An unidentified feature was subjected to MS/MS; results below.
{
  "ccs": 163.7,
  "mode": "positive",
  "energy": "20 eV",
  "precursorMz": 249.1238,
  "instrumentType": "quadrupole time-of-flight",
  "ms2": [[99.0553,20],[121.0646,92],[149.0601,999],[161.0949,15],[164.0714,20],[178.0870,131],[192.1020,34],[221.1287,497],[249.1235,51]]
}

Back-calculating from [M+H]+, 249.1238 - 1.0073 yields a neutral mass of 248.1165 Da.
Only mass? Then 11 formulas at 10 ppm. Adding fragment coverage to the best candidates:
C13H16N2O3 +1.7 ppm, 99%
C10H17FN2O4 -2.9 ppm, 2%
C8H17ClN6O +5.2 ppm, 94%
C7H17N6O2P +5.9 ppm, 95%
Going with C13H16N2O3 here - most fragments fit it, +1.7 ppm off, RDBE 7.
Taking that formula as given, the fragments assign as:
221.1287 C12H17N2O2+, loss of carbon monoxide (CO)
192.1020 C11H14NO2+, loss of C2H3NO
178.0870 C10H12NO2+, loss of C3H5NO
149.0601 C9H9O2+, loss of C4H8N2O
121.0646 C8H9O+, loss of C5H8N2O2
Fragment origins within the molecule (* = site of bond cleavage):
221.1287 *CN(CCN*)Cc1ccc(C(=O)OC)cc1
149.0601 *Cc1ccc(C(=O)OC)cc1
121.0646 *Cc1ccc(C(*)=O)cc1
Formula C13H16N2O3 - structure c1cc(C(=O)OC)ccc1CN1CCNC(=O)C1.
